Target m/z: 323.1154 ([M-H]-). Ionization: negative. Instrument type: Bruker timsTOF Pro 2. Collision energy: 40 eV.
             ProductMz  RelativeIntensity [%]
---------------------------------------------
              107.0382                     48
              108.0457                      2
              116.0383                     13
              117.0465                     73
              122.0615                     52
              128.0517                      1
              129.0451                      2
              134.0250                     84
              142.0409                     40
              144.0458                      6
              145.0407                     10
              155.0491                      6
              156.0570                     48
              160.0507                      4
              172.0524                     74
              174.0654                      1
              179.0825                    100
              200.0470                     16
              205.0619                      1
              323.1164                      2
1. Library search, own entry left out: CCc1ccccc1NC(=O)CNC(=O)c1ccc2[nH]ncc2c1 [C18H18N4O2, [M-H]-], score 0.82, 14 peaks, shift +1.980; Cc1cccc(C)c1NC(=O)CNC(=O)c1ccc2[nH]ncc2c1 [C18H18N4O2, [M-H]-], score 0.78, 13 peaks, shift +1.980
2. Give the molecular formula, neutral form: C17H16N4O3
3. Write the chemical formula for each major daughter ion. 200.0470 C10H6N3O2-, 179.0825 C9H11N2O2-, 172.0524 C9H6N3O-, 156.0570 C9H6N3-, 142.0409 C8H4N3-, 134.0250 C7H4NO2-, 122.0615 C7H8NO-, 117.0465 C7H5N2-
4. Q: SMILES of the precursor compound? c12cn[nH]c1ccc(C(=O)NCC(=O)Nc1cccc(OC)c1)c2
5. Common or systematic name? 2-[(1H-indazol-5-yl)formamido]-N-(3-methoxyphenyl)acetamide
